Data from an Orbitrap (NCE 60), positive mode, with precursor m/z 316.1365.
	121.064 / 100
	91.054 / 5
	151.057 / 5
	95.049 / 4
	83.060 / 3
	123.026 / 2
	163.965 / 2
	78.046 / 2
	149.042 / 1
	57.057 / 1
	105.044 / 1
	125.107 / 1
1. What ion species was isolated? [M+H]+
2. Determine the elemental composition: C18H21NO2S
3. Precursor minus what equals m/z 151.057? C9H11NO2
4. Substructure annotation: amide, methoxy, thioether, benzene ring
5. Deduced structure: C(NC(=O)C(C)Sc1ccc(C)cc1)c1ccc(OC)cc1
